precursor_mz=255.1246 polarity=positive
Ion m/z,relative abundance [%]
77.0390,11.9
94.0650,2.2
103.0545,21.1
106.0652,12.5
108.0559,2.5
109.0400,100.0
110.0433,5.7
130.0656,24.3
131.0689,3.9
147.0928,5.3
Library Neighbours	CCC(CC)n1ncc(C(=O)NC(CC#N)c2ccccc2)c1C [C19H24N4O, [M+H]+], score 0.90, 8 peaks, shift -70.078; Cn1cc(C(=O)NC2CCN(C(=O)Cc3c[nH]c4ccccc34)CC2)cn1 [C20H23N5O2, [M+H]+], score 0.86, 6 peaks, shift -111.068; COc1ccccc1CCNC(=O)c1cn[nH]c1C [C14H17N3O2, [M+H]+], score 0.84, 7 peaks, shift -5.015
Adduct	[M+H]+
Neutral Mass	254.1168
Formula	C14H14N4O
Diagnostic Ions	77.0390 = phenyl
Name	5-(5-methyl-1H-pyrazol-3-yl)-3-(2-phenylethyl)-1,2,4-oxadiazole
Smiles	Cc1cc(-c2nc(CCc3ccccc3)no2)n[nH]1
Instrument	Bruker timsTOF Pro 2
Collision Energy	60 eV
Ccs	157.2
